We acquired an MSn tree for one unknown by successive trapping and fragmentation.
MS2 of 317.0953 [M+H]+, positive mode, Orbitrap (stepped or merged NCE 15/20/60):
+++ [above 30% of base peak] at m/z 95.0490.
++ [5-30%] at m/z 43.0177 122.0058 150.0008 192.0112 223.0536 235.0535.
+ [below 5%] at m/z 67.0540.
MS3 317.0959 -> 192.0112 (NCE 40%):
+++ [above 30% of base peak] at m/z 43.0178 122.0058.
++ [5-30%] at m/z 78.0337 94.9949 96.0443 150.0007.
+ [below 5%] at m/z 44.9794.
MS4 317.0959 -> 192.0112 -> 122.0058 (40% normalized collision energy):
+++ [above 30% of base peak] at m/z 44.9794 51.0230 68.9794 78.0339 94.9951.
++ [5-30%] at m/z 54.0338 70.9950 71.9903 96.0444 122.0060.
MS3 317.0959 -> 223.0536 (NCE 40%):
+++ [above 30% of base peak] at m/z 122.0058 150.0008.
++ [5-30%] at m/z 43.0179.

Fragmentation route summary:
C16H17N2O3S+ -(C7H11NO)-> C9H6NO2S+ -(C3H2O2)-> C6H4NS+
C16H17N2O3S+ -(C6H6O)-> C10H11N2O2S+
Q: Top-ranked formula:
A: C16H16N2O3S
Q: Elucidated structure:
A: Cc1ccc(CN(C)C(=O)c2c(-c3cccs3)noc2C)o1
